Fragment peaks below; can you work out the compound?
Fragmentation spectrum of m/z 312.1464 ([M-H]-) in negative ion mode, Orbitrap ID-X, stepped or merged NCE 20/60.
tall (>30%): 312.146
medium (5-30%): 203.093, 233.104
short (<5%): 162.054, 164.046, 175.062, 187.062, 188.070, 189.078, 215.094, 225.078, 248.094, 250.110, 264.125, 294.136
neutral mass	313.1539
formula	C16H19N5O2
groups	amide, aniline nitrogen, pyridine, morpholine, pyrimidine
smiles	Cc1nc(N2CCOCC2)nc(C)c1NC(=O)c1ccncc1
